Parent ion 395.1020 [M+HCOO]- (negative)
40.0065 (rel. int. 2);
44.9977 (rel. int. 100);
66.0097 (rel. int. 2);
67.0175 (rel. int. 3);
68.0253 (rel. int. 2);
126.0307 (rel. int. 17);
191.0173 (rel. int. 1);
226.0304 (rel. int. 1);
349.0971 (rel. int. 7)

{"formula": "C15H18N4O4S", "precursor_ion": "C16H19N4O6S-", "fragments": "349.0971 C15H17N4O4S-; 44.9977 CHO2-", "neutral_losses": "CH2O2 (formic acid from the adduct) to 349.0971", "rdbe": "9", "groups": "ester; sulfonamide; benzene ring", "smiles": "S(=O)(=O)(c1ccc(C)c(C(=O)OCC)c1)N1CCn2cnnc2C1", "instrument": "Orbitrap ID-X, MSn scans merged into one pseudo-MS2", "collision_energy": "NCE 15/20/40/60 merged"}
